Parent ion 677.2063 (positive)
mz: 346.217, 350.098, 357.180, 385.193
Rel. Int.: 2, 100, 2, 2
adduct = [2M+Na]+
neutral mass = 327.1082
formula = C16H16F3NO3
instrument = Bruker timsTOF Pro 2
collision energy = 20 eV
ccs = 250.1
